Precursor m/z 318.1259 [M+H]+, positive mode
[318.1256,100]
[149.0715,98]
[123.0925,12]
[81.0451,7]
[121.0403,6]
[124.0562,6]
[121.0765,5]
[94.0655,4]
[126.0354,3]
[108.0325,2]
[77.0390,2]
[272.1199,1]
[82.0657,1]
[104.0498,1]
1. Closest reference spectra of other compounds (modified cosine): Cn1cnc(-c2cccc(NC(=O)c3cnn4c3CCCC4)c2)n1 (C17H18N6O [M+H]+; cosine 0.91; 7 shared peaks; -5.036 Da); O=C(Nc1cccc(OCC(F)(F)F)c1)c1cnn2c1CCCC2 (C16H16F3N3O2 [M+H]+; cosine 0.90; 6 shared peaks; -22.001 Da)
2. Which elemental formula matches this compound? C16H16FN3O3
3. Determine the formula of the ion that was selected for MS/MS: C16H17FN3O3+
4. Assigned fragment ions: 124.0562 C7H7FN+, 121.0765 C7H9N2+, 81.0451 C4H5N2+
5. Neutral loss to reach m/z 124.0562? C9H10N2O3
6. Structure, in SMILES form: O=C(O)Cc1ccc(NC(=O)c2cnn3c2CCCC3)cc1F
7. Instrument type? Bruker timsTOF Pro 2
8. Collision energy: 20/40/60 eV combined
9. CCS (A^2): 169.7
